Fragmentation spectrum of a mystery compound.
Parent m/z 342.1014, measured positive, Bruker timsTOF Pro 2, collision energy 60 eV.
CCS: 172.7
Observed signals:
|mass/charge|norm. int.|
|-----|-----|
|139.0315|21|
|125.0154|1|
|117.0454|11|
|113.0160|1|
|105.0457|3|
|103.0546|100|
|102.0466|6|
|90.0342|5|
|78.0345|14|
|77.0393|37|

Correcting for [M+H]+, the parent compound comes out at 342.1014 - 1.0073 = 341.0941 Da.
Formula: C18H16ClN3O2, +3.0 ppm, RDBE 12 (one of 77 candidates at 10 ppm).
Can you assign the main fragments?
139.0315 C8H8Cl+, loss of C10H9N3O2
117.0454 C7H5N2+, loss of C11H12ClNO2
103.0546 C8H7+, loss of C10H10ClN3O2
102.0466 C8H6+, loss of C10H11ClN3O2
78.0345 C5H4N+, loss of C13H13ClN2O2
77.0393 C6H5+, loss of C12H12ClN3O2; phenyl
Likely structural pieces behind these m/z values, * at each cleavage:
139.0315 *CCc1ccc(Cl)cc1
103.0546 *CCc1ccc(*)cc1
102.0466 *CCc1ccc(*)cc1
78.0345 *c1ccccn1
So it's CN(CCc1ccc(Cl)cc1)C(=O)c1cc(-c2ccccn2)no1, which fits C18H16ClN3O2.
